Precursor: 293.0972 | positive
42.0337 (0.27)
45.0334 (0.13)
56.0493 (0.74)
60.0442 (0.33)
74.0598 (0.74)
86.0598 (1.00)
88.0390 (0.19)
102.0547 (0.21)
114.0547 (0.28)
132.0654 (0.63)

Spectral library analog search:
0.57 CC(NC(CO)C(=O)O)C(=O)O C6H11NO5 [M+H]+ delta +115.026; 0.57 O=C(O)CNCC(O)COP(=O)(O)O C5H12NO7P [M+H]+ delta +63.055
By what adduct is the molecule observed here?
[M+H]+
Determine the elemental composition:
C10H16N2O8
The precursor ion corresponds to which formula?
C10H17N2O8+
What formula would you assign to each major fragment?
132.0654 C5H10NO3+; 114.0547 C5H8NO2+; 102.0547 C4H8NO2+; 86.0598 C4H8NO+; 74.0598 C3H8NO+; 60.0442 C2H6NO+; 56.0493 C3H6N+; 42.0337 C2H4N+
Which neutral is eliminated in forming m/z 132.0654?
C5H7NO5
What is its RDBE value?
4
What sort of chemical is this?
Tetracarboxylic acids and derivatives
How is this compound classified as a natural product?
Amino acids and Peptides > Small peptides > Aminoacids
Compound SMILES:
O=C(O)CN(CCN(CC(=O)O)CC(=O)O)CC(=O)O
Annotated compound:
EDTA
MS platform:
Orbitrap ID-X
Which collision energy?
NCE 60
